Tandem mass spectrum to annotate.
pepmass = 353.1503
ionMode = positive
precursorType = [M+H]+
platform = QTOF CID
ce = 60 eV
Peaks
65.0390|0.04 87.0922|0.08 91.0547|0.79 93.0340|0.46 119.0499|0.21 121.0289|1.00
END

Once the [M+H]+ adduct is accounted for, M = 353.1503 - 1.0073 = 352.1430 Da.
Formula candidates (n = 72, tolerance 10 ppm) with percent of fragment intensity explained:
C13H20N8O2S +0.1 ppm, 100%
C17H21FN2O5 -1.2 ppm, 100%
C20H20N2O4 +2.0 ppm, 100%
C10H18F2N8O4 +3.2 ppm, 100%
Rather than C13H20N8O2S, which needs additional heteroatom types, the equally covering C20H20N2O4 is selected (+2.0 ppm, RDBE 12).
Annotated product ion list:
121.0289 C7H5O2+, loss of C13H16N2O2
119.0499 C8H7O+, loss of C12H14N2O3
93.0340 C6H5O+, loss of C14H16N2O3
91.0547 C7H7+, loss of C13H14N2O4; benzyl/tropylium
87.0922 C4H11N2+, loss of C16H10O4
65.0390 C5H5+, loss of C15H16N2O4
Substructures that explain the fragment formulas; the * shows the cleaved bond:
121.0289 *C(=O)c1ccc(O)cc1
119.0499 *C1COc2ccccc21
93.0340 *c1ccc(O)cc1
87.0922 *N1CCN(*)CC1
Final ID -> O=C(c1ccc(O)cc1)N1CCN(C(=O)C2COc3ccccc32)CC1 | C20H20N2O4
